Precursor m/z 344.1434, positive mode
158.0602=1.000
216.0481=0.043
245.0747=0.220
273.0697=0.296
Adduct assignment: [M+H]+. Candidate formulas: C18H21N3O2S (+2.0 ppm), C16H23FNO4P (+3.6 ppm), C10H25N5O4S2 (+3.9 ppm); 27 CHNOPSFCl formulas within 5 ppm. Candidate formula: C18H21N3O2S. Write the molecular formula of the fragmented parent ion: C18H22N3O2S+. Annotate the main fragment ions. 273.0697 C14H13N2O2S+; 245.0747 C13H13N2OS+; 216.0481 C12H10NOS+; 158.0602 C10H8NO+. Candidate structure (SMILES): Cc1cccc2cc(C(=O)N3CSCC3C(=O)NCC3CC3)[nH]c12. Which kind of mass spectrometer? Orbitrap ID-X. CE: NCE 20.
